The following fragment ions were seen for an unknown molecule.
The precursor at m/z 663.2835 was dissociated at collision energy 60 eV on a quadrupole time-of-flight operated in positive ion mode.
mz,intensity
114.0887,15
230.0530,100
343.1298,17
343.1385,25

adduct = [2M+Na]+
neutral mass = 320.1460
precursor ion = C26H38F6N8NaO4+
fragments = 230.0530 C9H7F3N3O+
formula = C13H19F3N4O2
rdbe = 5
groups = amide, tertiary amine, morpholine, pyrazole, trifluoromethyl
name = 2-(4-ethylmorpholin-3-yl)-N-[1-(2,2,2-trifluoroethyl)-1H-pyrazol-3-yl]acetamide
smiles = CCN1CCOCC1CC(=O)Nc1ccn(CC(F)(F)F)n1
